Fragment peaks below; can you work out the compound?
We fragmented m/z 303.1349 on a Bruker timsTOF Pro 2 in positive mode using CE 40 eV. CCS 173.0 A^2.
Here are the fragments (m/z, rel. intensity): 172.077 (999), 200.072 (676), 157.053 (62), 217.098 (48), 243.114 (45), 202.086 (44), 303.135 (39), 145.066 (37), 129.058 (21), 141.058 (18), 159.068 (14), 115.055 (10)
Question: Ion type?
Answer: [M+H]+
Question: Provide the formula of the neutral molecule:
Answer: C16H18N2O4
Question: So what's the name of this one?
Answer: 3-[(7-methoxy-2-methylquinolin-3-yl)formamido]butanoic acid
Question: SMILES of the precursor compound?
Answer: N(C(=O)c1cc2ccc(OC)cc2nc1C)C(C)CC(=O)O
